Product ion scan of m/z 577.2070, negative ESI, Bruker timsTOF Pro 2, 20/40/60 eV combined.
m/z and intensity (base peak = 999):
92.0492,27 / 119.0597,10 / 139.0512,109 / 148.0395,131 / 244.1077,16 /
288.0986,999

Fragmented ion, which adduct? [2M-H]-. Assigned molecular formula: C14H15N3O4. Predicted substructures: carboxylic acid; amide; pyridine. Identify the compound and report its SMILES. Cc1noc(C)c1C(=O)NC(Cc1ccncc1)C(=O)O.
